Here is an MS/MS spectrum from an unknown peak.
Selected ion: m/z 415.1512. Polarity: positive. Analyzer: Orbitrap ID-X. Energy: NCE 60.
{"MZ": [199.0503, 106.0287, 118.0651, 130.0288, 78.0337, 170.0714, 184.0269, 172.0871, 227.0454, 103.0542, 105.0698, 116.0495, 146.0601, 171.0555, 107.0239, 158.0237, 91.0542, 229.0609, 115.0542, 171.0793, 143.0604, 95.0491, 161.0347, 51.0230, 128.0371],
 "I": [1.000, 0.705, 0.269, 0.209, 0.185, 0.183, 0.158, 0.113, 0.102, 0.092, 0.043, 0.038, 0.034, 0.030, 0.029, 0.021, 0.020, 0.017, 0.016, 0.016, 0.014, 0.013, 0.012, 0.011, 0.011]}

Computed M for [M+H]+: 415.1512 - 1.0073 = 414.1439
5 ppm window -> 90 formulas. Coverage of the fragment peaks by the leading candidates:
C22H18N6O3 -0.3 ppm, 100%
C13H20FN10O3P -0.5 ppm, 100%
C14H20ClFN10O2 -1.0 ppm, 100%
C15H24ClN8O2P -2.2 ppm, 100%
Coverage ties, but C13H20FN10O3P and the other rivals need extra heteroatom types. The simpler C22H18N6O3 is right (-0.3 ppm; RDBE 17).
Taking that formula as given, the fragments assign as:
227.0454 C12H7N2O3+, loss of C10H12N4
199.0503 C11H7N2O2+, loss of C11H12N4O
184.0269 C10H4N2O2+, loss of C12H15N4O
172.0871 C10H10N3+, loss of C12H9N3O3
170.0714 C10H8N3+, loss of C12H11N3O3
130.0288 C8H4NO+, loss of C14H15N5O2
118.0651 C8H8N+, loss of C14H11N5O3
Possible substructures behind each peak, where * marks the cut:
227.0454 *C(=O)c1cc(-c2ccco2)nc2onc(C)c12
199.0503 *c1cc(-c2ccco2)nc2onc(C)c12
184.0269 *c1cc(-c2ccco2)nc2onc(*)c12
172.0871 *Cc1ccccc1Cn1cncn1
Formula C22H18N6O3 - structure Cc1noc2nc(-c3ccco3)cc(C(=O)NCc3ccccc3Cn3cncn3)c12.
